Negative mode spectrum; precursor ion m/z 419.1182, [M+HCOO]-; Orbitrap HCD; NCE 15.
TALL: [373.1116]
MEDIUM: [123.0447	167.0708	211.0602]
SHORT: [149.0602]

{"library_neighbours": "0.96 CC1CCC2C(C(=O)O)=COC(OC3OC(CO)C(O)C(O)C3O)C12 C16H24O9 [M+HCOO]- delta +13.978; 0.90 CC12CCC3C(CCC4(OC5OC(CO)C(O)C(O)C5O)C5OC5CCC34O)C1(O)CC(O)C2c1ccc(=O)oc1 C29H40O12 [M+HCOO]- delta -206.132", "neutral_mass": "374.1213", "candidate_formulas": "C11H21F6N2O3P (+1.6 ppm), C16H22O10 (-3.5 ppm), C13H17ClF2N8O (+4.8 ppm); 62 CHNOPSFCl formulas within 5 ppm", "formula": "C16H22O10", "precursor_ion": "C17H23O12-", "fragments": "373.1116 C16H21O10-; 211.0602 C10H11O5-; 167.0708 C9H11O3-; 123.0447 C7H7O2-", "rdbe": "6", "np_class": "Terpenoids; Monoterpenoids; Iridoids monoterpenoids", "smiles": "O=C(O)C1=COC(OC2OC(CO)C(O)C(O)C2O)C2C(CO)=CCC12", "name": "Geniposidic acid", "reported_from": "Eucommia ulmoides, Gardenia jasminoides, Galium mollugo, Cistanche tubulosa, among others"}
